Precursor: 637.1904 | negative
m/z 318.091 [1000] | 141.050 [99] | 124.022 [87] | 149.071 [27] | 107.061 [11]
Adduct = [2M-H]-
Formula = C15H17N3O3S
Precursor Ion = C30H33N6O6S2-
Fragments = 141.050 C6H9N2S-; 124.022 C6H6NS-
Name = 4-[({[(2-ethyl-1,3-thiazol-4-yl)methyl]carbamoyl}amino)methyl]benzoic acid
Smiles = CCc1nc(CNC(=O)NCc2ccc(C(=O)O)cc2)cs1
Instrument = Bruker timsTOF Pro 2
Collision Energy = 20/40/60 eV combined
Ccs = 257.9
